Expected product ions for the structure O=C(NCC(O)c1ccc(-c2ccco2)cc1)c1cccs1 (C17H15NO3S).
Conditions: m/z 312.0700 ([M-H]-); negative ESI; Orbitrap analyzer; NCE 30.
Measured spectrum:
mz_array = [41.9980, 82.9954, 84.0085, 143.0495, 168.0116, 173.0597, 187.0390, 200.0706, 228.0653, 312.0673];
intensity_array = [999, 257, 53, 159, 139, 42, 224, 549, 154, 42];
assignment = ["CNO-", "C4H3S-", "C3H2NO2-", "C10H7O-", "C7H6NO2S-", "C11H9O2-", "", "C12H10NO2-", "C13H10NO3-", "C17H14NO3S-"]
